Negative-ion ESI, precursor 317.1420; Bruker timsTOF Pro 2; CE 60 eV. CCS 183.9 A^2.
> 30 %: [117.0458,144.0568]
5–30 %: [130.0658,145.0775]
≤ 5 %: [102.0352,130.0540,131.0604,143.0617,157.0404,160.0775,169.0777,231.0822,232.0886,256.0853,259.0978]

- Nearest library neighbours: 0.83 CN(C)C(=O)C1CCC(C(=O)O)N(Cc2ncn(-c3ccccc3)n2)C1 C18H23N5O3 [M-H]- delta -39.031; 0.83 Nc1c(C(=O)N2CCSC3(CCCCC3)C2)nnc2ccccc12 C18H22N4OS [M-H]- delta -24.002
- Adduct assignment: [M-H]-
- Exact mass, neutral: 318.1481
- Which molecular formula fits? C19H18N4O
- Major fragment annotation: 259.0978 C16H11N4-; 232.0886 C15H10N3-; 145.0775 C9H9N2-; 144.0568 C8H6N3-; 143.0617 C9H7N2-; 130.0658 C9H8N-; 130.0540 C8H6N2-
- Deduced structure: CC(=O)Nc1cccc2c1CCN(c1cnc3ccccc3n1)C2
